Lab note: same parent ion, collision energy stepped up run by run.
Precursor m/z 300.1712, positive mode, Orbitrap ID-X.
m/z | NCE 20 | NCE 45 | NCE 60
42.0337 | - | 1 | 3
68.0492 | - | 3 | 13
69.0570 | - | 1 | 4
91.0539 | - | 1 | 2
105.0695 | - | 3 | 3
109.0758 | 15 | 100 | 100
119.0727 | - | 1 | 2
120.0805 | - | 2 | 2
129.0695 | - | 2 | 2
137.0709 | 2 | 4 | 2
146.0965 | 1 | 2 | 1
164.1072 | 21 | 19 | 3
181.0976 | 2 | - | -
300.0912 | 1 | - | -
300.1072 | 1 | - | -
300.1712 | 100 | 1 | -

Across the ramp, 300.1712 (C17H22N3O2+) is the base peak at the low end and 109.0758 (C6H9N2+) at the high end.
{"adduct": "[M+H]+", "fragments": "164.1072 C10H14NO+; 109.0758 C6H9N2+; 68.0492 C4H6N+", "formula": "C17H21N3O2", "smiles": "c1cccc(C2CN(C(=O)Cc3c(C)n[nH]c3C)CCO2)c1"}
